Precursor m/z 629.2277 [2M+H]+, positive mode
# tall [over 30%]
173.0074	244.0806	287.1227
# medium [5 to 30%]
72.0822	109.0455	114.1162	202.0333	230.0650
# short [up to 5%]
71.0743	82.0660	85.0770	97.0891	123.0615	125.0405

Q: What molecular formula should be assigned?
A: C14H19FN2O3S
Q: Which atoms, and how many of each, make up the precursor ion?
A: C28H39F2N4O6S2+
Q: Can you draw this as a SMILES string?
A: CCC1C(=O)NCCCN1S(=O)(=O)c1c(C)cccc1F
Q: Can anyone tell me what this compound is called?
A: (3S)-3-ethyl-4-(2-fluoro-6-methylbenzenesulfonyl)-1,4-diazepan-2-one
Q: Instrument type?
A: Bruker timsTOF Pro 2
Q: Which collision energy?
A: 60 eV
Q: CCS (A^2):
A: 230.7
